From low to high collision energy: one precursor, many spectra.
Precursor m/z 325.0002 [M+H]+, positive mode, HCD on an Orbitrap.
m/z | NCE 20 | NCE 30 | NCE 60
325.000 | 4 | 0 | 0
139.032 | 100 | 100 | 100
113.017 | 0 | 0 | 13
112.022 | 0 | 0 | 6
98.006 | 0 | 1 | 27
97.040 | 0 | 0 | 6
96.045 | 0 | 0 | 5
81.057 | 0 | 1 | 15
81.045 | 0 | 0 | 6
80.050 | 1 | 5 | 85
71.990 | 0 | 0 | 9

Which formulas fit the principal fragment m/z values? 139.032 C6H7N2S+; 113.017 C4H5N2S+
What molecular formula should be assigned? C13H13BrN2OS
Identify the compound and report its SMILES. Cc1cc(Br)ccc1OCCSc1ncccn1
